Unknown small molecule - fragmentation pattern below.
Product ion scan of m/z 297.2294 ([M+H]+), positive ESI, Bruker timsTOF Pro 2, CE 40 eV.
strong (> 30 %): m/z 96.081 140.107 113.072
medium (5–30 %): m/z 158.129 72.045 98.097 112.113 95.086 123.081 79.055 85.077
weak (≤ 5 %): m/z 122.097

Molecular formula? C15H28N4O2. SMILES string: CN(C)C(=O)N1CCN(C(=O)CC2CCCNCC2)CC1.
